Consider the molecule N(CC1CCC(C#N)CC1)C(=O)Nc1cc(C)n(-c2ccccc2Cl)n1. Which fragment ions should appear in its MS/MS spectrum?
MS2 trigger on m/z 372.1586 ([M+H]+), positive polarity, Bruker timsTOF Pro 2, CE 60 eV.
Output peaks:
234.044 : 1.00 (C11H9ClN3O+), 167.038 : 0.61, 165.024 : 0.53, 164.027 : 0.82, 155.061 : 0.45 (C10H7N2+), 145.077 : 0.49 (C9H9N2+), 131.072 : 0.88, 130.066 : 0.75
Collision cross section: 200.5
